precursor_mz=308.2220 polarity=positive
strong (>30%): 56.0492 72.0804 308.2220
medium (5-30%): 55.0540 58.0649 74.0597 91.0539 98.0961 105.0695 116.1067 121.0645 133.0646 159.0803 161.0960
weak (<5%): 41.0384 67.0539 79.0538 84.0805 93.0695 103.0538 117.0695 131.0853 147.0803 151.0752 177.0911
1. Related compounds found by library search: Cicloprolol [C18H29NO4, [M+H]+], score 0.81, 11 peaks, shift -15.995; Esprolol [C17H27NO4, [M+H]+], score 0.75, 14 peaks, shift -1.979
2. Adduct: [M+H]+
3. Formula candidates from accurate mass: C18H29NO3 (-0.1 ppm), C13H30ClN5O (+2.7 ppm), C15H30FNO4 (-3.8 ppm); 7 CHNOPSFCl formulas within 5 ppm
4. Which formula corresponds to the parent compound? C18H29NO3
5. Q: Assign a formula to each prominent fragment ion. 72.0804 C4H10N+, 56.0492 C3H6N+, 55.0540 C4H7+
6. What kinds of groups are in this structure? alcohol, secondary amine, benzene ring
7. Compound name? Levobetaxolol
8. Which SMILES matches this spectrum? CC(C)NCC(O)COc1ccc(CCOCC2CC2)cc1
9. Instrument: Orbitrap ID-X
10. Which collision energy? stepped or merged NCE 20/45/60
